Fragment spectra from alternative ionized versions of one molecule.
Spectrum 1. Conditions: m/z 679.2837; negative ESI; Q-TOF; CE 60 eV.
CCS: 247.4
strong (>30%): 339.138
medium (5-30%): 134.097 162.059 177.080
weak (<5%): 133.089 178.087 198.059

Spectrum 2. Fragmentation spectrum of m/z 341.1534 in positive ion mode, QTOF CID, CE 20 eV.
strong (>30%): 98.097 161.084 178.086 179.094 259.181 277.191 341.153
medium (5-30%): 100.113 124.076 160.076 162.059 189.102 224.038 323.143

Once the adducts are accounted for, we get 340.1455 from 679.2837 as [2M-H]-; 340.1461 from 341.1534 as [M+H]+.
- Candidate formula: C16H24N2O4S
- Assign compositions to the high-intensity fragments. from the [M+H]+ precursor, 224.038 C10H10NO3S+, 179.094 C10H13NO2+, 178.086 C10H12NO2+, 161.084 C10H11NO+, 98.097 C6H12N+
- Inferred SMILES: CN(c1cccc(CCC(=O)O)c1)S(=O)(=O)N1CCCCCC1
